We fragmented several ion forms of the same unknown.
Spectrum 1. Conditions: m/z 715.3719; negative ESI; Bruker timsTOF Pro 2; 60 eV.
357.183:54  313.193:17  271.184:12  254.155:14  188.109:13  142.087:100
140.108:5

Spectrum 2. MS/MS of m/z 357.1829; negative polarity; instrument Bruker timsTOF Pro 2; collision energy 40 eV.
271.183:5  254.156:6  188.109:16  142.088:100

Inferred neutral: 358.1896 from 715.3719 as [2M-H]-, 358.1902 from 357.1829 as [M-H]-
FORMULA: C20H26N2O4
FRAGMENTS: from the [M-H]- precursor, 271.183 C17H23N2O-; 254.156 C17H20NO-; 188.109 C12H14NO-; 142.088 C7H12NO2-
SMILES: CC(=O)N1CCc2ccccc2C1CC(=O)N1CC(C(=O)O)CC1(C)C
